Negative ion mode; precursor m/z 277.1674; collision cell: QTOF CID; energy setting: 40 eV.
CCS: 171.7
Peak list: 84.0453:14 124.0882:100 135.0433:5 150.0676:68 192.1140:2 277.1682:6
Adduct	[M-H]-
Neutral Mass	278.1743
Formula	C14H22N4O2
Rdbe	6
Name	N-(5-ethyl-4-methyl-1H-pyrazol-3-yl)-2-(2-oxopyrrolidin-1-yl)butanamide
Smiles	CCc1[nH]nc(NC(=O)C(CC)N2CCCC2=O)c1C
